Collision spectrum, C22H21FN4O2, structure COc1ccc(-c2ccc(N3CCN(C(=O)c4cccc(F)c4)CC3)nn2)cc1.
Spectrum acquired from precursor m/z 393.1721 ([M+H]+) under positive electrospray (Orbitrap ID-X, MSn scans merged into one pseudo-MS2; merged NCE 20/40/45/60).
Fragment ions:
51.0229 <5>
65.0385 <9>
69.0134 <12>
74.0150 <72>
75.0228 <92>
95.0290 <16>
113.0396 <30>
123.0239 <84>
123.0350 <41>
166.0662 <14>
185.0947 <7>
213.0897 <4>
228.1132 <14>
269.1398 <9>
375.1614 <9>
393.1718 <100>
